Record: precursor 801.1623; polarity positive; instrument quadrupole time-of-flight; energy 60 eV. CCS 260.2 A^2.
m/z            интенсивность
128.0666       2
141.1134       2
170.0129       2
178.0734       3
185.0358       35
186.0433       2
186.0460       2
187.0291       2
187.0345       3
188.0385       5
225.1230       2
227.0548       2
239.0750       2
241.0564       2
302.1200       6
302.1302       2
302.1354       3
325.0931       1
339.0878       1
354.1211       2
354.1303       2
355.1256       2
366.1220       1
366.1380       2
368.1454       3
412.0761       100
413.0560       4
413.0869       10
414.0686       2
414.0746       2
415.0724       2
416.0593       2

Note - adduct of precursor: [2M+Na]+. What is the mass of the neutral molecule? 389.0868. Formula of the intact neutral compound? C18H19N3O3S2. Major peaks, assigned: 412.0761 C18H19N3NaO3S2+. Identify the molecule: 4-[2-(methoxymethyl)-5-phenylthieno[2,3-d]pyrimidin-4-yl]-1lambda6-thiomorpholine-1,1-dione. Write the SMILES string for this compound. COCc1nc(N2CCS(=O)(=O)CC2)c2c(-c3ccccc3)csc2n1.
